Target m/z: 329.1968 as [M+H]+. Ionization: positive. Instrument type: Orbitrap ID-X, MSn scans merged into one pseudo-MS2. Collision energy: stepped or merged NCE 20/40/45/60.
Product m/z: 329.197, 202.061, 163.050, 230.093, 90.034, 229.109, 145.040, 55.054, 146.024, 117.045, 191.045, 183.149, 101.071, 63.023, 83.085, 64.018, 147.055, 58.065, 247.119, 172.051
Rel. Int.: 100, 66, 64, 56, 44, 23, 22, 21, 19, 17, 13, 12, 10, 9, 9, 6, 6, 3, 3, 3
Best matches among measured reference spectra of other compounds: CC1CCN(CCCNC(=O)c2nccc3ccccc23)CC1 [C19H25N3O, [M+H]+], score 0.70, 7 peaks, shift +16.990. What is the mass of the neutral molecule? 328.1899. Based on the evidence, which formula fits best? C18H24N4O2. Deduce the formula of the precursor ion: C18H25N4O2+. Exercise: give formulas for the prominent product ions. 230.093 C12H12N3O2+, 229.109 C12H13N4O+, 202.061 C10H8N3O2+. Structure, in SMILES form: O=C(NCCCNC1CCCCC1)c1nc(=O)c2ccccc2[nH]1. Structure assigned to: N-[3-(cyclohexylamino)propyl]-4-oxo-3,4-dihydroquinazoline-2-carboxamide.
